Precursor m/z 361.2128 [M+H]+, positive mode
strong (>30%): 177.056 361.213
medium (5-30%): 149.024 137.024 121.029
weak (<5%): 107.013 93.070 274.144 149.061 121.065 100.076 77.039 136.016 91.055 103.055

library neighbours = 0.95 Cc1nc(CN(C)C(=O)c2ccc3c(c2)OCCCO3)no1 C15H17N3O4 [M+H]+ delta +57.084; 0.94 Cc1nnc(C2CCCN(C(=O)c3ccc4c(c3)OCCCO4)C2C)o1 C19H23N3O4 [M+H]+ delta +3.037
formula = C20H28N2O4
groups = amide, tertiary amine, benzene ring, piperidine, morpholine
name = 4-{[1-(3,4-dihydro-2H-1,5-benzodioxepine-7-carbonyl)piperidin-3-yl]methyl}morpholine
smiles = O=C(c1ccc2c(c1)OCCCO2)N1CCCC(CN2CCOCC2)C1
instrument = Bruker timsTOF Pro 2
collision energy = 20/40/60 eV combined
ccs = 188.9
